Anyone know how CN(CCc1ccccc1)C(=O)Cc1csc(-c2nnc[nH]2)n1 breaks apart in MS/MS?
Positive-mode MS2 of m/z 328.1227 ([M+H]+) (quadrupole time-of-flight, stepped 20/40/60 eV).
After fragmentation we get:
Mz 70.9956 Int 33; Mz 103.0548 Int 31 "C8H7+"; Mz 105.0705 Int 402 "C8H9+"; Mz 136.1127 Int 191 "C9H14N+"; Mz 165.0239 Int 609 "C6H5N4S+"; Mz 193.0186 Int 47 "C7H5N4OS+";
Mz 224.0610 Int 27 "C8H10N5OS+"; Mz 328.1235 Int 999 "C16H18N5OS+"
